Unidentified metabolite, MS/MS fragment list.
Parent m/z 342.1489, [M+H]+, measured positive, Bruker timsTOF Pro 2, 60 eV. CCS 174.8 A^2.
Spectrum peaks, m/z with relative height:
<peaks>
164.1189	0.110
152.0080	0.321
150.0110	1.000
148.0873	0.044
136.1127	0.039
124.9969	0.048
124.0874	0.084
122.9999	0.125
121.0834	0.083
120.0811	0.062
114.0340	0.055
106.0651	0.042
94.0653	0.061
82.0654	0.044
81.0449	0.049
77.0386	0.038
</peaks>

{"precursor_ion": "C18H21ClN5+", "diagnostic_ions": "77.0386 = phenyl", "formula": "C18H20ClN5", "smiles": "CN(C)c1ccc(C2CCCN2Cc2ccc(C#N)cc2Cl)nn1"}
